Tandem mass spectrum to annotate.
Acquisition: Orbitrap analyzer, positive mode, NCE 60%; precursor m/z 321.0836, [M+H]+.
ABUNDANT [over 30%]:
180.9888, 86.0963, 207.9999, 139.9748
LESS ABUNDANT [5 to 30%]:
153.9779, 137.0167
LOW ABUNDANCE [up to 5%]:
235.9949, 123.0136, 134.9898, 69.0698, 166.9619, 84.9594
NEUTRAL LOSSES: C5H11N (piperidine) to 235.9949
FORMULA: C14H16N4OS2
SMILES: Oc1c(C(c2ccsc2)N2CCCCC2)sc2ncnn12
